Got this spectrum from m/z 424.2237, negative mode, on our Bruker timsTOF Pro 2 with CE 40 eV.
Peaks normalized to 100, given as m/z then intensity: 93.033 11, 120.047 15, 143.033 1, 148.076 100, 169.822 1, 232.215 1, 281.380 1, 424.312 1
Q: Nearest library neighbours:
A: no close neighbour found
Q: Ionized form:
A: [M+HCOO]-
Q: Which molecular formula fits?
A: C23H29N3O2
Q: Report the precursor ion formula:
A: C24H30N3O4-
Q: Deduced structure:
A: Cc1ccccc1CN1CCC(NC(=O)NC2CCOc3ccccc32)CC1
